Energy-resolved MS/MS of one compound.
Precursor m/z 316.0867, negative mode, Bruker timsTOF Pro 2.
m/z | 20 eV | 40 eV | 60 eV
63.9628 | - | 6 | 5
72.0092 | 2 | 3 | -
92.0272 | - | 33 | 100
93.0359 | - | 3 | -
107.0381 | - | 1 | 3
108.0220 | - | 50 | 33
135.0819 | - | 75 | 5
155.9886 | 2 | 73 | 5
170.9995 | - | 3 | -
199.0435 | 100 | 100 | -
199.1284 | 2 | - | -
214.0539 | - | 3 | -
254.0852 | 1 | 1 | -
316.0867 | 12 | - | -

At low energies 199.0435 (C9H11O3S-) dominates the spectrum; 92.0272 (C6H4O-) does so at high energies.
Q: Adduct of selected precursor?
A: [M-H]-
Q: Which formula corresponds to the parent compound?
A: C13H19NO6S
Q: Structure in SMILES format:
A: CC(C)Oc1ccc(S(=O)(=O)NC(C(=O)O)C(C)O)cc1
Q: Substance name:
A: (2S,3S)-3-hydroxy-2-[4-(propan-2-yloxy)benzenesulfonamido]butanoic acid
